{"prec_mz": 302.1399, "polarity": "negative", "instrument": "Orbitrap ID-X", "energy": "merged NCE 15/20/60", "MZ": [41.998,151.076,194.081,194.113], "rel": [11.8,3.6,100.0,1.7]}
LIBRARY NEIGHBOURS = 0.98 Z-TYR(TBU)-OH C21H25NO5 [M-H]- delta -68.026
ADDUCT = [M-H]-
NEUTRAL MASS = 303.1471
CANDIDATE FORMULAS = C17H21NO4 (+0.4 ppm), C15H23F2NOS (+1.1 ppm), C10H21N7O2S (-1.9 ppm), C12H22ClN5O2 (+3.2 ppm), C18H17N5 (-4.0 ppm); 13 CHNOPSFCl formulas within 5 ppm
FORMULA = C17H21NO4
FRAGMENTS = 41.998 CNO-
SMILES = O=C(NC(C(=O)O)C(C1CC1)C1CC1)OCc1ccccc1
